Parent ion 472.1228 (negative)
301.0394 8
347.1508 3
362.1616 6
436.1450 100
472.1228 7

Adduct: [M+Cl]-
Formula: C22H23N5O3S
Fragments: 436.1450 C22H22N5O3S-; 301.0394 C13H9N4O3S-
Neutral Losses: ClH (hydrogen chloride) to 436.1450
Groups: amide; methoxy; thioether; benzene ring; furan
Smiles: COc1cccc2cc(-c3nnc(SCC(=O)Nc4ccccc4C(C)C)n3N)oc12
Instrument: Orbitrap ID-X
Collision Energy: 15% (normalized)
